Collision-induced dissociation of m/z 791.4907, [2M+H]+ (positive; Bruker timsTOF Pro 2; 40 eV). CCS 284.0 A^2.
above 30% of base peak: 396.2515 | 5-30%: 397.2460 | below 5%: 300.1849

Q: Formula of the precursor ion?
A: C42H59N14O2+
Q: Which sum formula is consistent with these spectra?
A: C21H29N7O
Q: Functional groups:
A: amide, tertiary amine, pyrrolidine, imidazole, pyrimidine
Q: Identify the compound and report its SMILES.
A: CN1CC(c2ccnc(N3CCCC3)n2)C2(C1)CN(C(=O)Cc1cncn1C)C2
